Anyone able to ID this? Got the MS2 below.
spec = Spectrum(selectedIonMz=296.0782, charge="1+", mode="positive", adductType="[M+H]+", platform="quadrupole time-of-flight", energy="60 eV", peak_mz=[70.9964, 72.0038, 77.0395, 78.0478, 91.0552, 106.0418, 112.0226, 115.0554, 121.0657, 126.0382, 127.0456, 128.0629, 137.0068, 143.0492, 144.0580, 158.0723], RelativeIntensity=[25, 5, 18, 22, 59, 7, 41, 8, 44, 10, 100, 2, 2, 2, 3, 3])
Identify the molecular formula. C14H17NO2S2. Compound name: 2-ethyl-4-{[(3-methoxyphenyl)methanesulfinyl]methyl}-1,3-thiazole. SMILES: CCc1nc(CS(=O)Cc2cccc(OC)c2)cs1.
